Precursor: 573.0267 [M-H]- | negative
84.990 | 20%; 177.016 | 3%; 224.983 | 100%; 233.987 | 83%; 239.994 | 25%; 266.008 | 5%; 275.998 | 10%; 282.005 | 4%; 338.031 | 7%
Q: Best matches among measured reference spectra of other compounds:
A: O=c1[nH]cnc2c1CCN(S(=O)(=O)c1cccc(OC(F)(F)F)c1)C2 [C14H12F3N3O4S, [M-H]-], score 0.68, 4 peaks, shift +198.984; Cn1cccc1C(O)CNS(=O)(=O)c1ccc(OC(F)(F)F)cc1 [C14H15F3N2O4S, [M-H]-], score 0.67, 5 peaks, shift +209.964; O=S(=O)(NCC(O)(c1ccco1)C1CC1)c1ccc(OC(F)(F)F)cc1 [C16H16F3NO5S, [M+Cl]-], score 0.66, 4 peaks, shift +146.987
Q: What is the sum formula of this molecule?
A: C24H19Cl2F3N2O5S
Q: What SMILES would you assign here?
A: O=S(=O)(NC1COCC(n2c3ccc(Cl)cc3c3cc(Cl)ccc32)C1O)c1ccc(OC(F)(F)F)cc1
Q: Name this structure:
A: Anticancer agent 7
Q: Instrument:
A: Orbitrap ID-X
Q: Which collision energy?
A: 45% (normalized)
